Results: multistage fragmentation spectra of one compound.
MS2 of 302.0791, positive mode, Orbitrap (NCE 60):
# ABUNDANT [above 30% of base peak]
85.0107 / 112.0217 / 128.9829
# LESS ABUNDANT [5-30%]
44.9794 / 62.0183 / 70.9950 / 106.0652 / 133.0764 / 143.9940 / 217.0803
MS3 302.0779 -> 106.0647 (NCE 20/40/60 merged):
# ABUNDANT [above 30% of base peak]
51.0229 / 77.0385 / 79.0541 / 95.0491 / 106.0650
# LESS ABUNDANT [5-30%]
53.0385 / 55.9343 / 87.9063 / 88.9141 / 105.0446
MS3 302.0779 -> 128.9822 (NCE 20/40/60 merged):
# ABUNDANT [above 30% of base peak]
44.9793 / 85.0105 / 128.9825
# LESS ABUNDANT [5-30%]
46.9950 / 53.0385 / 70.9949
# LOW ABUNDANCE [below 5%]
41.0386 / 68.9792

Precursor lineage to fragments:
C15H16N3S2+ -(C8H8N2S2)-> C7H8N+
adduct	[M+H]+
formula	C15H15N3S2
smiles	Cc1ccc(Nc2nc(-c3sc(C)nc3C)cs2)cc1
